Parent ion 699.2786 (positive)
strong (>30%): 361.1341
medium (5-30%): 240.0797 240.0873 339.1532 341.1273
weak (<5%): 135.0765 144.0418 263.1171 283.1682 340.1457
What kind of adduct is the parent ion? [2M+Na]+. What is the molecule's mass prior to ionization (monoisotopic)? 338.1442. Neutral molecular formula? C17H20F2N2O3. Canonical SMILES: COc1cc(CN(C)C(=O)c2[nH]c(C)cc2C)ccc1OC(F)F. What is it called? N-{[4-(difluoromethoxy)-3-methoxyphenyl]methyl}-N,3,5-trimethyl-1H-pyrrole-2-carboxamide. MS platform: Bruker timsTOF Pro 2. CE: 40 eV. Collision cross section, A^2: 243.6.
